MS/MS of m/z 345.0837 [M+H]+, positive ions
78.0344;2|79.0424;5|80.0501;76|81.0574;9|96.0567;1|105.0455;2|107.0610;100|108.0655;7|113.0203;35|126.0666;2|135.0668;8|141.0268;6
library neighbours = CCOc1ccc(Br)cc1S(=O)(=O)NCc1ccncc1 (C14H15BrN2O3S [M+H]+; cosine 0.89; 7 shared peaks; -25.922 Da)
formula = C13H14F2N4O3S
smiles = c1ccc(F)c(F)c1S(=O)(=O)N1CC(OC)C(c2c[nH]nn2)C1
name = 4-[(3S,4S)-1-(2,3-difluorobenzenesulfonyl)-4-methoxypyrrolidin-3-yl]-1H-1,2,3-triazole
instrument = Bruker timsTOF Pro 2
collision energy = 60 eV
ccs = 172.9
